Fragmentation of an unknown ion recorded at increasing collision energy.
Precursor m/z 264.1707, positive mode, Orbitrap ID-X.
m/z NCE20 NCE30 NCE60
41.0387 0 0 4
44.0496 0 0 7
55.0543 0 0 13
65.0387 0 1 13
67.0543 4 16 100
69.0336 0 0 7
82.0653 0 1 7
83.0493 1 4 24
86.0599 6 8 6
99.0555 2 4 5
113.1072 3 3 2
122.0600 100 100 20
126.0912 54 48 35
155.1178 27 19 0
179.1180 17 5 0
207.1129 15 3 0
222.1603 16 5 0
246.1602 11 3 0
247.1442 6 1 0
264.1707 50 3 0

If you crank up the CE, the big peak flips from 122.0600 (C7H8NO+) to 67.0543 (C5H7+).
adduct: [M+H]+
fragments: 246.1602 C14H20N3O+; 222.1603 C12H20N3O+; 207.1129 C11H15N2O2+; 179.1180 C10H15N2O+; 155.1178 C8H15N2O+; 126.0912 C7H12NO+; 122.0600 C7H8NO+; 83.0493 C5H7O+
formula: C14H21N3O2
smiles: C1(c2cnc(CN3CCNC(=O)CC3(C)C)o2)CC1
